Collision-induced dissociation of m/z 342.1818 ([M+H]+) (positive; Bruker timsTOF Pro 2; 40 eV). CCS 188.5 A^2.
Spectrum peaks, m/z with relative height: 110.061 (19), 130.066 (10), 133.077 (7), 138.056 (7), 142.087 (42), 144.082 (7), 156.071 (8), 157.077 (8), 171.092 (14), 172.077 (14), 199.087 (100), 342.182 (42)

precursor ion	C19H24N3O3+
formula	C19H23N3O3
rdbe	10
groups	ester; amide; methoxy; benzene ring; piperidine; pyrazole
smiles	COC(=O)C1CCN(C(=O)c2c(C)nn(-c3ccccc3)c2C)CC1
